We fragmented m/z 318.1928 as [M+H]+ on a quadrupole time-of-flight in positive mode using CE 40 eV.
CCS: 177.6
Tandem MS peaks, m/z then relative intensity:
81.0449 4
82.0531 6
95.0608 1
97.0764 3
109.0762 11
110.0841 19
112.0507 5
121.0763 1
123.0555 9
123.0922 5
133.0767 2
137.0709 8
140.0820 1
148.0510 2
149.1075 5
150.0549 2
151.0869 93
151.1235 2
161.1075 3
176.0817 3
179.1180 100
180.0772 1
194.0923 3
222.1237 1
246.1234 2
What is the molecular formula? C16H23N5O2
Report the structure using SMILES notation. CCOc1cc(NC2CCCOC2c2nccn2CC)ncn1
